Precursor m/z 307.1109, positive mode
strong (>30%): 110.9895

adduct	[M+H]+
neutral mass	306.1038
formula	C15H18N2O3S
rdbe	8
smiles	O=C(NCC(c1ccco1)N1CCOCC1)c1ccsc1
instrument	Orbitrap ID-X
collision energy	NCE 60
